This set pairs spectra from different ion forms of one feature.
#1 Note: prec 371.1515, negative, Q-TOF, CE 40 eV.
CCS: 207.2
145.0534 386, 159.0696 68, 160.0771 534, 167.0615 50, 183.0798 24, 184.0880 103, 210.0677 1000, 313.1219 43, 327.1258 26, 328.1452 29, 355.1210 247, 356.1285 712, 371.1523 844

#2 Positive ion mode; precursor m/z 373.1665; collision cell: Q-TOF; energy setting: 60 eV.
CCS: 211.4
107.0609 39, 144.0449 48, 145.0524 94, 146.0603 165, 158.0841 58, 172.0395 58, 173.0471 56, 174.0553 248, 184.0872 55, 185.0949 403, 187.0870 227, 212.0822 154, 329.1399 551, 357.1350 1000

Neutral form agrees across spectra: 372.1588 from 371.1515 as [M-H]-; 372.1592 from 373.1665 as [M+H]+.
1. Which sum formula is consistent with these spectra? C22H20N4O2
2. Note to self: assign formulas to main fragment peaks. from the [M-H]- precursor, 356.1285 C21H16N4O2-; 355.1210 C21H15N4O2-; 210.0677 C12H8N3O-; 184.0880 C11H10N3-; 160.0771 C10H10NO-
3. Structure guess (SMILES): CC1(C)C(=O)Nc2ccc(C(=O)Nc3ccc(Nc4ccncc4)cc3)cc21
4. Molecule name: 3,3-dimethyl-2-oxo-N-{4-[(pyridin-4-yl)amino]phenyl}-2,3-dihydro-1H-indole-5-carboxamide
